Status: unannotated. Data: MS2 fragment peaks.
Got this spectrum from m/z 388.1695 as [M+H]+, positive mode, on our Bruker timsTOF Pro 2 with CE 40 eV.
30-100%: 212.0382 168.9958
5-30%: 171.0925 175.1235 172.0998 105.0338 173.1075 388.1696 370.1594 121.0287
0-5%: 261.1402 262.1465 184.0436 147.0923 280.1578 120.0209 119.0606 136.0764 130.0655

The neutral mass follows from [M+H]+ as 388.1695 - 1.0073 = 387.1622 Da.
94 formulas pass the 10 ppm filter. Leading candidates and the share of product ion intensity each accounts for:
C13H25N9OS2 -0.3 ppm, 100%
C20H25N3O3S +1.4 ppm, 100%
C17H26FN3O4S -1.5 ppm, 100%
C15H20F3N7O2 -2.2 ppm, 100%
C18H30NO4PS -2.8 ppm, 100%
The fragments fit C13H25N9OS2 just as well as C20H25N3O3S, but the true formula is C20H25N3O3S (+1.4 ppm, RDBE 10).
Key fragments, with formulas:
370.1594 C20H24N3O2S+, loss of water (H2O)
261.1402 C18H17N2+, loss of C2H9NO3S
212.0382 C9H10NO3S+, loss of C11H16N2
175.1235 C11H15N2+, loss of C9H11NO3S
173.1075 C11H13N2+, loss of C9H13NO3S
172.0998 C11H12N2+, loss of C9H14NO3S
171.0925 C11H11N2+, loss of C9H15NO3S
168.9958 C7H5O3S+, loss of C13H21N3
105.0338 C7H5O+, loss of C13H21N3O2S; benzoyl
Cleaved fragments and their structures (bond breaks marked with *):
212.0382 *C(=O)c1cccc(S(=O)(=O)N(C)C)c1
175.1235 *Nc1ccccc1N1CCCCC1
173.1075 *Nc1ccccc1N1CCCCC1
168.9958 *C(=O)c1cccc(S(*)(=O)=O)c1
Structure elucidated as CN(C)S(=O)(=O)c1cccc(C(=O)Nc2ccccc2N2CCCCC2)c1; its formula is C20H25N3O3S.
